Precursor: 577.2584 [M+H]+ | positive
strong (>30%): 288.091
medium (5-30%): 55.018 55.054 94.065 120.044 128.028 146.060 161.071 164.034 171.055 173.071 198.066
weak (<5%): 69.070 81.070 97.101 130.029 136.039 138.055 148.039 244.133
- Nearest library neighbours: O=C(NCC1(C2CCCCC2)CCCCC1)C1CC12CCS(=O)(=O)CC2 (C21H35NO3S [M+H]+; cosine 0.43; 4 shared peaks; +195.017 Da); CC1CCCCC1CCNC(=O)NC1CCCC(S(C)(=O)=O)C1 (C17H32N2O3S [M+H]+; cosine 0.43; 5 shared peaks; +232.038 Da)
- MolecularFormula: C30H36N6O4S
- Proposed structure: CCOC(=O)c1cccc(NC(=O)CCCCCCCSc2nnc(Cc3nn(C)c(=O)c4ccccc34)n2C)c1
- What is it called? IL-15-IN-1
- Instrument: Orbitrap ID-X
- Energy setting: 60% (normalized)
